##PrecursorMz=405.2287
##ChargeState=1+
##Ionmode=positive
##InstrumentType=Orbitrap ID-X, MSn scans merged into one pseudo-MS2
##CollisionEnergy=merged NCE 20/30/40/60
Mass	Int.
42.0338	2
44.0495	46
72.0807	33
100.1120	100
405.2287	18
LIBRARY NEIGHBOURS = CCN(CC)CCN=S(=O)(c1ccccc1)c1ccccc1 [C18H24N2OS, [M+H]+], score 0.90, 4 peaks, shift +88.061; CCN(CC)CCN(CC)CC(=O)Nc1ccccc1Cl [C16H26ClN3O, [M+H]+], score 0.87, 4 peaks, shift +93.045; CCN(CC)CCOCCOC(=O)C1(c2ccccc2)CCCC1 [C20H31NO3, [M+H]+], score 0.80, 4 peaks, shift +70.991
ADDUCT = [M+H]+
CANDIDATE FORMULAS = C24H28N4O2 (+0.5 ppm), C13H33FN6O5S (-0.7 ppm), C16H29F5N4O2 (+0.9 ppm), C20H36O6S (-4.5 ppm); 42 CHNOPSFCl formulas within 5 ppm
FORMULA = C24H28N4O2
SMILES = C(CN(CC)CC)n1c2ccccc2n2c(C(C)=O)c(-c3ccc(OC)cc3)nc12
